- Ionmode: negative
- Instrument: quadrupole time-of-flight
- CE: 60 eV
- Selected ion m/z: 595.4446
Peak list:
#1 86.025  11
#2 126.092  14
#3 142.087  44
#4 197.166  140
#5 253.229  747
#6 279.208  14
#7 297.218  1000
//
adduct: [2M-H]-
formula: C16H30N2O3
fragments: 297.218 C16H29N2O3-, 253.229 C15H29N2O-, 197.166 C11H21N2O-, 142.087 C7H12NO2-
groups: carboxylic acid, amide, tertiary amine
smiles: CCC(C)N(CC(=O)O)CC(=O)NC1CCCC(C)C1C
